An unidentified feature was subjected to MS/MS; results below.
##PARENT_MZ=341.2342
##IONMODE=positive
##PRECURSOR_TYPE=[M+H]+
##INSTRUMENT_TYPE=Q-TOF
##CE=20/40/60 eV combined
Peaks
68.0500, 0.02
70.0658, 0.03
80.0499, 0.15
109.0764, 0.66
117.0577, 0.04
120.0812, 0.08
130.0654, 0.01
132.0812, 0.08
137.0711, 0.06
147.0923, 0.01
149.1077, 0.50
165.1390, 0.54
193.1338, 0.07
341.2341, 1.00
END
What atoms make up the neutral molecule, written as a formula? C20H28N4O
Proposed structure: Cc1nn(CC(C)C)c(C)c1CC(=O)N1CCCC1c1ccccn1
